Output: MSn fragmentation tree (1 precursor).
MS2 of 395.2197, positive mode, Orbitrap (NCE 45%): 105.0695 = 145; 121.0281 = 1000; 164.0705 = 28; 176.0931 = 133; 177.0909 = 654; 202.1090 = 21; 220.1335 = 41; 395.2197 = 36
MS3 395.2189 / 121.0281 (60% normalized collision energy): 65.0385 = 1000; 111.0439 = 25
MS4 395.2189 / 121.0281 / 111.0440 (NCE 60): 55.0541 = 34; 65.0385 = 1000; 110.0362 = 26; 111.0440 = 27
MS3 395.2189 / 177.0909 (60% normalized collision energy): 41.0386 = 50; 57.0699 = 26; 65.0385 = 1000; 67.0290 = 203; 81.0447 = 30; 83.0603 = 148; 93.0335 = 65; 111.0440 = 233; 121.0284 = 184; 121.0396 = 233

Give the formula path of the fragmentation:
C21H27N6O2+, minus C14H22N6 gives C7H5O2+
C21H27N6O2+, minus C10H14N6 gives C11H13O2+
{"adduct": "[M+H]+", "formula": "C21H26N6O2", "smiles": "CCCCOc1ccc(C(=O)NCCNc2cc(-n3ccnc3C)ncn2)cc1"}
